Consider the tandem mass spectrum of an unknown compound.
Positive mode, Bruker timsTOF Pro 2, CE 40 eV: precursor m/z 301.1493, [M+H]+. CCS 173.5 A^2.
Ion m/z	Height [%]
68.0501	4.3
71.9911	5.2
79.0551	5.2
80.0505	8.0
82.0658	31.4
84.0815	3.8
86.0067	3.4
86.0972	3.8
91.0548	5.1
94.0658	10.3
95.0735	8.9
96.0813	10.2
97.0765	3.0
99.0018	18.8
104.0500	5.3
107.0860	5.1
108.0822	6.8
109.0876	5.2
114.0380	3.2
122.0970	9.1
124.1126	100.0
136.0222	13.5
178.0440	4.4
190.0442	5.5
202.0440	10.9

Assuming [M+H]+, subtracting the adduct gives 301.1493 - 1.0073 = 300.1420 Da for the neutral.
With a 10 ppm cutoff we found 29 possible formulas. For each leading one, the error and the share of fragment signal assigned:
C13H21FN4OS 0.0 ppm, 84%
C16H20N4S +3.9 ppm, 87%
C13H24N4S2 -7.4 ppm, 80%
Since C16H20N4S explains more fragment intensity than any rival, it was chosen (+3.9 ppm, RDBE 9).
Fragment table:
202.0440 C10H8N3S+, loss of C6H13N
124.1126 C8H14N+, loss of C8H7N3S
122.0970 C8H12N+, loss of C8H9N3S
96.0813 C6H10N+, loss of C10H11N3S
95.0735 C6H9N+, loss of C10H12N3S
94.0658 C6H8N+, loss of C10H13N3S
82.0658 C5H8N+, loss of C11H13N3S
Explained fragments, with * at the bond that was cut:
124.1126 *C1CC(C)N(C2CC2)C1
122.0970 *C1CC(C)N(C2CC2)C1
The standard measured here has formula C16H20N4S and structure CC1CC(Nc2nc(-c3ccccc3)ns2)CN1C1CC1.
